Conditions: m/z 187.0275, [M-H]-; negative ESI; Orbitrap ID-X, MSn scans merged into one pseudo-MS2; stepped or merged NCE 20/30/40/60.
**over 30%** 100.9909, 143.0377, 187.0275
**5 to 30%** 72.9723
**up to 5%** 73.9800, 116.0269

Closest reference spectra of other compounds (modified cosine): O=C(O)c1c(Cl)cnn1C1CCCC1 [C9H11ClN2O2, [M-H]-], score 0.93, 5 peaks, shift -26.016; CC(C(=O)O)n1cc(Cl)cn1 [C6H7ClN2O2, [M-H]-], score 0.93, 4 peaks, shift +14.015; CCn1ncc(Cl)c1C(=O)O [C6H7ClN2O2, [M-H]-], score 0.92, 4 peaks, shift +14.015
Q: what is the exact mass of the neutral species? 188.0353
Which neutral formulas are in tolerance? C5H5FN4O3 (+1.1 ppm), C6H9N2O3P (-1.6 ppm), C7H9ClN2O2 (-2.5 ppm)
Proposed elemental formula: C7H9ClN2O2
SMILES: CCC(C(=O)O)n1cc(Cl)cn1
